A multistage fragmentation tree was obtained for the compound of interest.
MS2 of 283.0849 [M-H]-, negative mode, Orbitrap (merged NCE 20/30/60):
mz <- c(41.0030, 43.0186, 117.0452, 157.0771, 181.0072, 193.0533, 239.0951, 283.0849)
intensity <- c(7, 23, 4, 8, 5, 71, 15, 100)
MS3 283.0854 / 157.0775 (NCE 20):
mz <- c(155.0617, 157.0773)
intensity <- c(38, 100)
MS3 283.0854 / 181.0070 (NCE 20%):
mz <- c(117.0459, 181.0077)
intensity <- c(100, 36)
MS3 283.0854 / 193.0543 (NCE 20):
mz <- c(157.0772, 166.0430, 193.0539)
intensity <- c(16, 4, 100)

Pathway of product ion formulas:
C13H16ClN2O3-, minus C3H7ClO3 gives C10H9N2-
C13H16ClN2O3-, minus C3H6O3 gives C10H10ClN2-
- Elemental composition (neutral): C13H17ClN2O3
- Propose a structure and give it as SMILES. CCOC1CCCN(c2ncc(C(=O)O)cc2Cl)C1
